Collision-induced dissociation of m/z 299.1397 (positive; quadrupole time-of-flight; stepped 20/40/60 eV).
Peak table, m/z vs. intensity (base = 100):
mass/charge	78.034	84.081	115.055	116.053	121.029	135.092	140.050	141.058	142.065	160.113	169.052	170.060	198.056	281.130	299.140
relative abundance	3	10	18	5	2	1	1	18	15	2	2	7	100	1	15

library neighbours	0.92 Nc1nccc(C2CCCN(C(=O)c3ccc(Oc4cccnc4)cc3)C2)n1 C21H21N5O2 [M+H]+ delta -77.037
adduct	[M+H]+
neutral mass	298.1317
candidate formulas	C17H18N2O3 (+2.3 ppm), C9H22N4O5S (+4.5 ppm), C11H23ClN2O5 (+9.6 ppm); 33 CHNOPSFCl formulas within 10 ppm
formula	C17H18N2O3
precursor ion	C17H19N2O3+
fragments	198.056 C12H8NO2+, 142.065 C10H8N+, 141.058 C10H7N+
groups	amide; alcohol; benzene ring; pyridine; pyrrolidine
smiles	O=C(c1ccc(Oc2cccnc2)cc1)N1CCCC1CO
